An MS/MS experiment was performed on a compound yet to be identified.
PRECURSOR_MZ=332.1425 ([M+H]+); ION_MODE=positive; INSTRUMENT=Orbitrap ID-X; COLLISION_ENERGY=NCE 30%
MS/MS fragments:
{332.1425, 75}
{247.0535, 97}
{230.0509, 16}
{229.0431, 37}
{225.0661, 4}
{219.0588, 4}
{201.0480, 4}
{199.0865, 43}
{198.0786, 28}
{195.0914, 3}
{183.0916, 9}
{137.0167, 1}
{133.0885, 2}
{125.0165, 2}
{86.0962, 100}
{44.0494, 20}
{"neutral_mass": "331.1354", "precursor_ion": "C17H22N3O2S+", "fragments": "247.0535 C12H11N2O2S+; 230.0509 C12H10N2OS+; 229.0431 C12H9N2OS+; 86.0962 C5H12N+; 44.0494 C2H6N+", "formula": "C17H21N3O2S", "rdbe": "9", "groups": "aniline nitrogen; sulfonamide; benzene ring; pyridine", "name": "2-BUTYL-4-(4-METHYLPHENYL)-3,4-DIHYDRO-2H-PYRIDO[2,3-E][1,2,4]THIADIAZINE 1,1-DIOXIDE", "smiles": "c12ncccc1S(=O)(=O)N(CCCC)CN2c1ccc(C)cc1"}
